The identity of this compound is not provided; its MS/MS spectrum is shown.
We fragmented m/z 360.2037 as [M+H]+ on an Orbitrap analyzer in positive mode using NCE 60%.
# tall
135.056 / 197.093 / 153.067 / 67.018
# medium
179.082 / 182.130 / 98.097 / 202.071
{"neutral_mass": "359.1957", "precursor_ion": "C18H26N5O3+", "fragments": "182.130 C9H16N3O+, 179.082 C9H11N2O2+, 153.067 C7H9N2O2+, 135.056 C7H7N2O+, 98.097 C6H12N+, 67.018 C4H3O+", "formula": "C18H25N5O3", "rdbe": "9", "groups": "amide; piperidine; pyrazole", "smiles": "Cc1noc(C2(C)CCN(C(=O)c3n[nH]c4c3CC(C)OC4C)CC2)n1"}
